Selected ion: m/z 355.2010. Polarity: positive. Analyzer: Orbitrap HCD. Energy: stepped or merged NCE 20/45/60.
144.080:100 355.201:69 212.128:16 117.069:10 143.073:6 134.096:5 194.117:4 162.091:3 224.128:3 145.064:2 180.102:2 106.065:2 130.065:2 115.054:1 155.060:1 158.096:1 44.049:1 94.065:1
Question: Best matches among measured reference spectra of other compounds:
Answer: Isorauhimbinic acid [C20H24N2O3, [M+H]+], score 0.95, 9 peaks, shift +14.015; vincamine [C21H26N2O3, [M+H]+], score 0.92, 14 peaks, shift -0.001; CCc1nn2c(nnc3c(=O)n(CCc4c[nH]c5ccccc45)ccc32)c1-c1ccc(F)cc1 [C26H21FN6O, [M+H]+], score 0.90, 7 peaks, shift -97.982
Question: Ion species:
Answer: [M+H]+
Question: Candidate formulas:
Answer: C19H28F2N2S (-1.1 ppm), C21H26N2O3 (-1.7 ppm), C16H26F4N2O2 (+1.9 ppm), C12H28FN6O3P (-2.1 ppm); 22 CHNOPSFCl formulas within 5 ppm
Question: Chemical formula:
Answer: C21H26N2O3
Question: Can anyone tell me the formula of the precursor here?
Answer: C21H27N2O3+
Question: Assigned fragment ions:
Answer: 212.128 C11H18NO3+, 144.080 C10H10N+, 117.069 C9H9+
Question: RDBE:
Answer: 10
Question: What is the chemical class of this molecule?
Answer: Yohimbine alkaloids
Question: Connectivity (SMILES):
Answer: COC(=O)C1C(O)CCC2CN3CCc4c([nH]c5ccccc45)C3CC21
Question: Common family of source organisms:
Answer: Apocynaceae
